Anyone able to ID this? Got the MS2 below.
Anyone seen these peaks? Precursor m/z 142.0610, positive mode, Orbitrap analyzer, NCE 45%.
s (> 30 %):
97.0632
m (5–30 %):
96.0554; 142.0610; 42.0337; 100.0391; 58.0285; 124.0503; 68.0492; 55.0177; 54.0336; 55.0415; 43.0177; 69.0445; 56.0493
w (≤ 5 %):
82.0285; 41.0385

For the [M+H]+ case the neutral comes to 142.0610 - 1.0073 = 141.0537 Da.
One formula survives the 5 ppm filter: C5H7N3O2, -0.7 ppm off, RDBE 4.
Observed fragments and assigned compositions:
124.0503 C5H6N3O+, loss of water (H2O)
97.0632 C4H7N3+, loss of CHO2
96.0554 C4H6N3+, loss of formic acid (or H2O + CO) (CH2O2)
43.0177 C2H3O+, loss of C3H5N3O
Possible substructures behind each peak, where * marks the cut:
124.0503 *C(=O)Cc1cnnn1C
97.0632 *Cc1cnnn1C
96.0554 *Cc1cnnn1C
Everything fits O=C(O)Cc1cnnn1C, a C5H7N3O2 molecule.
